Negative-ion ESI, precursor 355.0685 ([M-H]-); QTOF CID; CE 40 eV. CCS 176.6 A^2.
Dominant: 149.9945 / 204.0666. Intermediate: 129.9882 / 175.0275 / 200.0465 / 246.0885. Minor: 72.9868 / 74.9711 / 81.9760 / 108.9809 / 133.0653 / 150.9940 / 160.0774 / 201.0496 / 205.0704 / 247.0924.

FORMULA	C14H14F2N4O3S
SMILES	CCOc1ccccc1C(=O)NCC(=O)Nc1nnc(C(F)F)s1
NAME	N-[5-(difluoromethyl)-1,3,4-thiadiazol-2-yl]-2-[(2-ethoxyphenyl)formamido]acetamide
